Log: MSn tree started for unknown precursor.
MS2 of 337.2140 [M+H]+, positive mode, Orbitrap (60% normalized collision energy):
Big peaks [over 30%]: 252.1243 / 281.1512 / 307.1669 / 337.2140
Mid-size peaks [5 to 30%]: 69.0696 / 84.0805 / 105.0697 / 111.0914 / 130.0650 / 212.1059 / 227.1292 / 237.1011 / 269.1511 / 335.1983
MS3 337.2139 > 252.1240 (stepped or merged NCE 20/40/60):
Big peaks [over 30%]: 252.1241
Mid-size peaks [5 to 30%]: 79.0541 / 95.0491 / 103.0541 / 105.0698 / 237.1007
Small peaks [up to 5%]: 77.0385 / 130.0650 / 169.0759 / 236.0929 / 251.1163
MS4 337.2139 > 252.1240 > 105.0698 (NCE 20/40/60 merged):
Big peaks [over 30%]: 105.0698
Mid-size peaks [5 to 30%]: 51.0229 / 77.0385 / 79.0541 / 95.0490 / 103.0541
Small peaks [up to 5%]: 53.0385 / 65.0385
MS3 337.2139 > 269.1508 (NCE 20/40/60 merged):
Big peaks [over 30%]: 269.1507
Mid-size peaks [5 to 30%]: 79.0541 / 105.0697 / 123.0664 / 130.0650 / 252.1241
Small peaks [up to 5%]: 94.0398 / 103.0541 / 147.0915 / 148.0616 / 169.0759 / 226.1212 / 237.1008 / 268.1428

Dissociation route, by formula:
C19H25N6+ -(C5H11N)-> C14H14N5+ -(C6H5N5)-> C8H9+
C19H25N6+ -(C5H8)-> C14H17N6+
- What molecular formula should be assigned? C19H24N6
- Top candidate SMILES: Cc1ccc(Nc2nc(N3CCCCC3)nc3c2cnn3C)c(C)c1
- Any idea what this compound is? N-(2,4-dimethylphenyl)-1-methyl-6-(piperidin-1-yl)-1H-pyrazolo[3,4-d]pyrimidin-4-amine
